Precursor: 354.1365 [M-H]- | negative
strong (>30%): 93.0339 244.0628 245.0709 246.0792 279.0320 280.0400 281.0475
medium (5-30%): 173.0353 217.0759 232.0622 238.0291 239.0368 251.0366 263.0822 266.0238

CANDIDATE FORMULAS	C17H22FNO6 (+1.9 ppm), C12H26ClN5O3S (-2.0 ppm), C20H22ClN3O (-3.8 ppm), C13H21F4N5S (-4.5 ppm); 31 CHNOPSFCl formulas within 5 ppm
FORMULA	C20H22ClN3O
FRAGMENTS	281.0475 C16H10ClN2O-, 280.0400 C16H9ClN2O-, 279.0320 C16H8ClN2O-, 245.0709 C16H9N2O-, 93.0339 C6H5O-
NEUTRAL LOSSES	C4H11N (diethylamine) to 281.0475
SMILES	CCN(CC)Cc1cc(Nc2ccnc3cc(Cl)ccc23)ccc1O
NAME	amodiaquine
INSTRUMENT	Orbitrap ID-X
COLLISION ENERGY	NCE 60%
